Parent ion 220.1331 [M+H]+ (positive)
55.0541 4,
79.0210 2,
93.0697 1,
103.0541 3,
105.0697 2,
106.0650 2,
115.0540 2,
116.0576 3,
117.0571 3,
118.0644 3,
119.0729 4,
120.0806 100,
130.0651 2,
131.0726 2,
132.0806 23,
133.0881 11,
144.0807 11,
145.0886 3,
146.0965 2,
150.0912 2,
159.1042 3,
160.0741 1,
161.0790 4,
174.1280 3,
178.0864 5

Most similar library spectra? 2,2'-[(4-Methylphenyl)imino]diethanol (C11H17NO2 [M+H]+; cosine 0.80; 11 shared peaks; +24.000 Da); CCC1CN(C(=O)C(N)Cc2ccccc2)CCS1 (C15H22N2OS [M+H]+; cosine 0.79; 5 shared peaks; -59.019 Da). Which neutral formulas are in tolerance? C13H17NO2 (-0.5 ppm), C8H18ClN5 (+3.4 ppm), C6H17N7S (-3.6 ppm). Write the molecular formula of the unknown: C13H17NO2. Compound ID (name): alminoprofen. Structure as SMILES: O=C(O)C(C)c1ccc(NCC(=C)C)cc1. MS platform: Orbitrap ID-X. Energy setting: NCE 60.
